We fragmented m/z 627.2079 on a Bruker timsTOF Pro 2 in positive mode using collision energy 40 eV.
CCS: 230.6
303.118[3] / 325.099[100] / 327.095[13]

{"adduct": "[2M+Na]+", "neutral_mass": "302.1089", "formula": "C16H18N2O2S"}
